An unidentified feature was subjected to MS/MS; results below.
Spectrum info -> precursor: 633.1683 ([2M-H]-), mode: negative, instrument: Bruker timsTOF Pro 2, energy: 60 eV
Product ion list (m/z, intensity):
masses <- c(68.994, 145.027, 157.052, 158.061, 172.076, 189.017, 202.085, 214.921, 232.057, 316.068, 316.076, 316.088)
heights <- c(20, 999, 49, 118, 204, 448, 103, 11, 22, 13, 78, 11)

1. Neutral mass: 317.0875
2. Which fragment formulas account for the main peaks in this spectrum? 202.085 C10H11F3N-; 172.076 C11H10NO-; 158.061 C10H8NO-; 145.027 C7H4F3-
3. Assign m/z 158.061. C10H8NO-
4. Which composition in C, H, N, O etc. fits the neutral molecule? C14H14F3NO4
5. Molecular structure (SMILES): O=C(O)CC1CN(C(=O)c2ccccc2C(F)(F)F)CCO1
